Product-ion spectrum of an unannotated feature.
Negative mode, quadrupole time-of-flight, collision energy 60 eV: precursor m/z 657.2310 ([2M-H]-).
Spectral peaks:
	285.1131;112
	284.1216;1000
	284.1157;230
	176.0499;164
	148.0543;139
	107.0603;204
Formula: C17H16FN3O3. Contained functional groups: carboxylic acid; amide; benzene ring; pyrimidine; aryl fluoride. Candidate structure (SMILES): Fc1cc2c(cc1C(=O)O)CN(C(=O)c1cnc(C)nc1C)CC2. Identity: 2-(2,4-dimethylpyrimidine-5-carbonyl)-6-fluoro-1,2,3,4-tetrahydroisoquinoline-7-carboxylic acid.
